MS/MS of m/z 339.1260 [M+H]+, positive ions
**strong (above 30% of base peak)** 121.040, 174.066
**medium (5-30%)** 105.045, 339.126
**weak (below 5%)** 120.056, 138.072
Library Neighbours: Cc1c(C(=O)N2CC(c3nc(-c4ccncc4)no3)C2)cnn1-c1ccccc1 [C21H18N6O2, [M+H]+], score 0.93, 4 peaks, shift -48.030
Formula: C18H15FN4O2
Fragments: 174.066 C9H8N3O+; 138.072 C8H9FN+
Groups: lactam; benzene ring; pyridine; aryl fluoride
Smiles: c1(C2CC(=O)N(C)C2c2ccc(F)cc2)nc(-c2ccncc2)no1
Instrument: Bruker timsTOF Pro 2
Collision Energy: 40 eV
Ccs: 192.4
